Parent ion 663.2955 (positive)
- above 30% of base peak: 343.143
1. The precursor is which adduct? [2M+Na]+
2. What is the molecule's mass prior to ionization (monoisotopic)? 320.1525
3. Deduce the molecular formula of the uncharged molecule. C20H20N2O2
4. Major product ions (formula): 343.143 C20H20N2NaO2+
5. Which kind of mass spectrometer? Bruker timsTOF Pro 2
6. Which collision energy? 20 eV
7. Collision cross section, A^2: 259.4
